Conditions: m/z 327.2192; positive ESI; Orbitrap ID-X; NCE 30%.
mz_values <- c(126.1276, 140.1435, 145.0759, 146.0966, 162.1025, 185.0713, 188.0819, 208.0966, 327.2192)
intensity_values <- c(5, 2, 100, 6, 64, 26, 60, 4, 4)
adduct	[M+H]+
candidate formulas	C18H31ClN2O (-1.7 ppm), C13H28F2N4O3 (-3.1 ppm), C19H26N4O (+3.9 ppm), C14H32FN2O3P (-4.7 ppm); 9 CHNOPSFCl formulas within 5 ppm
formula	C19H26N4O
fragments	188.0819 C10H10N3O+, 162.1025 C9H12N3+, 146.0966 C10H12N+, 145.0759 C9H9N2+, 126.1276 C8H16N+
groups	urea; benzene ring; imidazole
smiles	CC(NC(=O)NC1CCC2CCCC2C1)c1nc2ccccc2[nH]1
